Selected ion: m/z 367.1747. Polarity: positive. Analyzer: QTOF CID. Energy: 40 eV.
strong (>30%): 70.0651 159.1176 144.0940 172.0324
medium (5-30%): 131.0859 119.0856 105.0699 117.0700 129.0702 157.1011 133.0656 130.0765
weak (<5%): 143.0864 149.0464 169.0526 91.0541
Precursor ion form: [M+H]+
What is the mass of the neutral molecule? 366.1667
Annotate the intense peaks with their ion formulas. 172.0324 C6H4F2N3O+, 157.1011 C12H13+, 131.0859 C10H11+, 129.0702 C10H9+, 119.0856 C9H11+, 117.0700 C9H9+, 105.0699 C8H9+, 70.0651 C4H8N+
What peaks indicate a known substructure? 91.0541 = benzyl/tropylium, 70.0651 = pyrrolinium (proline/pyrrolidine immonium)
Molecular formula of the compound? C18H21F3N4O
rdbe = 9
Proposed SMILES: Cc1cccc(C2CCCN2C(=O)Nc2cn(C)nc2C(F)(F)F)c1C
